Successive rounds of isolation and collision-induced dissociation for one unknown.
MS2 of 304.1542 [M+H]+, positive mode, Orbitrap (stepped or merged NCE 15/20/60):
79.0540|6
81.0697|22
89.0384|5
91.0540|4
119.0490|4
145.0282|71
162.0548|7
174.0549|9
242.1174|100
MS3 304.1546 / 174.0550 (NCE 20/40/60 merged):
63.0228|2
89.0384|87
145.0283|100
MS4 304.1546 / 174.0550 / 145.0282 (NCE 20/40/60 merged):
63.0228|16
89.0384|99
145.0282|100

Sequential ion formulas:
C17H22NO4+, minus C7H14O2 gives C10H8NO2+, minus CH3N gives C9H5O2+
Q: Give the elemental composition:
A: C17H21NO4
Q: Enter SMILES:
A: O=C(NCC1(OCCO)CCCC1)c1cc2ccccc2o1
